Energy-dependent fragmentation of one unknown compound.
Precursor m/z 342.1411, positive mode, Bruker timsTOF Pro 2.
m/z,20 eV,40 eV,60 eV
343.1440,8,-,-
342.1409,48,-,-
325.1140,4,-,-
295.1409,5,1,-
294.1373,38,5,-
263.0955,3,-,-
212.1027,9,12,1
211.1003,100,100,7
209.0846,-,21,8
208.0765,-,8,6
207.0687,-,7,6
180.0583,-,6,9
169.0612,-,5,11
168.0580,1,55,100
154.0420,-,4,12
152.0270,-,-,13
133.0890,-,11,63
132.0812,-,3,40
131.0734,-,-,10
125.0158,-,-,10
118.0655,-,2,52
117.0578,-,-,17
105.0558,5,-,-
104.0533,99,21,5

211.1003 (C11H16ClN2+) dominates at low energy and 168.0580 (C9H11ClN+) at high energy.
1. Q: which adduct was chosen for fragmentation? [M+H]+
2. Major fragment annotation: 294.1373 C15H21ClN3O+, 211.1003 C11H16ClN2+, 209.0846 C11H14ClN2+, 168.0580 C9H11ClN+, 154.0420 C8H9ClN+, 133.0890 C9H11N+, 132.0812 C9H10N+, 131.0734 C9H9N+
3. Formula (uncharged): C16H24ClN3OS
4. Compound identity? (2S)-2-amino-1-[4-(5-chloro-2-methylphenyl)piperazin-1-yl]-4-(methylsulfanyl)butan-1-one
5. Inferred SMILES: CSCCC(N)C(=O)N1CCN(c2cc(Cl)ccc2C)CC1
